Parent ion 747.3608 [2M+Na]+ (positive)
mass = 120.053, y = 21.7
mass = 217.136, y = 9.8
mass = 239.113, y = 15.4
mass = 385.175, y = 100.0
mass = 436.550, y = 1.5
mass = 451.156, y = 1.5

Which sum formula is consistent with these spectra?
C20H22N6O
Functional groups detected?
amide; tertiary amine; benzene ring; piperazine
Structure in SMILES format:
Cc1ccc(C(=O)N2CCN(Cc3nnnn3-c3ccccc3)CC2)cc1
Instrument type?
Bruker timsTOF Pro 2
CE:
stepped 20/40/60 eV
CCS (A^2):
273.7
